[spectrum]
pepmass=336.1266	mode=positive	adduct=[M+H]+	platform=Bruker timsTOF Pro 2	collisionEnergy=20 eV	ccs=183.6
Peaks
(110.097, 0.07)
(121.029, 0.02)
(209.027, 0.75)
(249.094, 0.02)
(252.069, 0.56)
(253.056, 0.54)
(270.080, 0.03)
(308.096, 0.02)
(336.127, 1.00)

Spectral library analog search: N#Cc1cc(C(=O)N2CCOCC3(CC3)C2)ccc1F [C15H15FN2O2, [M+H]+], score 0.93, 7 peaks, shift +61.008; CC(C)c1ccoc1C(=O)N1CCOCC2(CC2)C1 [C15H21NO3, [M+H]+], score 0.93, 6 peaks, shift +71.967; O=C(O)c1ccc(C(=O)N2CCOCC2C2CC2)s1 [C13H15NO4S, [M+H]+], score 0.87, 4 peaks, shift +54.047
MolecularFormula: C17H21NO4S
What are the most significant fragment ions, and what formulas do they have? 252.069 C12H14NO3S+; 209.027 C10H9O3S+; 110.097 C7H12N+
Degree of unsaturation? 8
What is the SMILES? O=C(c1ccc(S(=O)(=O)C2CC2)cc1)N1CCOCC2(CC2)C1
